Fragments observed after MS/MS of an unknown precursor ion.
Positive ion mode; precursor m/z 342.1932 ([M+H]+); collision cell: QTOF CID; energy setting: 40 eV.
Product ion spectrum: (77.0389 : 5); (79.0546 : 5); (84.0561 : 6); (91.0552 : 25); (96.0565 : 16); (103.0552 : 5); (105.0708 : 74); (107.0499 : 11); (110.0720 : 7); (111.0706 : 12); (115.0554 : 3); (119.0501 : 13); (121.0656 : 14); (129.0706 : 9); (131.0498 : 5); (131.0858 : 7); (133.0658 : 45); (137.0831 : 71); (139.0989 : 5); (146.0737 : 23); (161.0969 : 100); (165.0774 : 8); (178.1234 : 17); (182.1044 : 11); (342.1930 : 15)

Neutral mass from [M+H]+: 342.1932 - 1.0073 = 341.1859 Da.
Mass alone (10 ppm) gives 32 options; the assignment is C18H23N5O2, error +2.2 ppm, RDBE 10.
Fragment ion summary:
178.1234 C11H16NO+, loss of C7H8N4O
161.0969 C11H13O+, loss of C7H11N5O
137.0831 C6H9N4+, loss of C12H15NO2
133.0658 C9H9O+, loss of C9H15N5O
121.0656 C8H9O+, loss of C10H15N5O
119.0501 C8H7O+, loss of C10H17N5O
105.0708 C8H9+, loss of C10H15N5O2
96.0565 C4H6N3+, loss of C14H18N2O2
91.0552 C7H7+, loss of C11H17N5O2
Final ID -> COc1ccccc1C1(CNC(=O)C2Cn3c(C)nnc3CN2)CC1 | C18H23N5O2
